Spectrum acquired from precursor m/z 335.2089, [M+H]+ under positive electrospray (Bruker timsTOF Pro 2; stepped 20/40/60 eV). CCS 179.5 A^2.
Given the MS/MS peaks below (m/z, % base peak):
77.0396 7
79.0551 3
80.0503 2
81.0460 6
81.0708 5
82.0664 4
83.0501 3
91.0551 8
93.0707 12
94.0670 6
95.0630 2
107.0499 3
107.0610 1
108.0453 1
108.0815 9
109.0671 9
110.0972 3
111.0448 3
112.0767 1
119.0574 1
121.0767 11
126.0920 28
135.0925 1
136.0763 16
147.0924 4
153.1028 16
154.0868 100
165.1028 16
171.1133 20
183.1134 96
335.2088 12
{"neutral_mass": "334.2005", "formula": "C17H26N4O3", "fragments": "183.1134 C9H15N2O2+, 171.1133 C8H15N2O2+, 154.0868 C8H12NO2+, 153.1028 C8H13N2O+, 126.0920 C7H12NO+", "smiles": "O=C(NCC1CCCOC1c1cn[nH]c1)N1CCC2CCC(O)C21"}
